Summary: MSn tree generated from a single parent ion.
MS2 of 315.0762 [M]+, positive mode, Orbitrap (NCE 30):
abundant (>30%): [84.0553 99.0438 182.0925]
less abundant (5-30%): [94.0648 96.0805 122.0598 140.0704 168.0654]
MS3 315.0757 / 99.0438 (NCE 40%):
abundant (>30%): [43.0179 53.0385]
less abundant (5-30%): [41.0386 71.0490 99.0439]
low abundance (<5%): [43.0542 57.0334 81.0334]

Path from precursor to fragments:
C11H15N4O5S+, minus C6H8N4O3S gives C5H7O2+
Q: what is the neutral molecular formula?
C11H15N4O5S+
What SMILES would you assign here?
C[n+]1ccn(CC2(C)C(C(=O)O)N3C(=O)CC3S2(=O)=O)n1
